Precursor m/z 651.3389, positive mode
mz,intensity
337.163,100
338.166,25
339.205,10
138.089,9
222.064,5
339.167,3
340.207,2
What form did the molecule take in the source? [2M+Na]+
Neutral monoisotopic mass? 314.1743
What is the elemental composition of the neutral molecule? C17H22N4O2
RDB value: 9
Structure, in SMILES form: Cc1cn(-c2ccccc2)nc1NC(=O)NC(CCO)C1CC1
Can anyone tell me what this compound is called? 3-(1-cyclopropyl-3-hydroxypropyl)-1-(4-methyl-1-phenyl-1H-pyrazol-3-yl)urea
MS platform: Bruker timsTOF Pro 2
Collision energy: stepped 20/40/60 eV
Collision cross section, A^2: 270.8
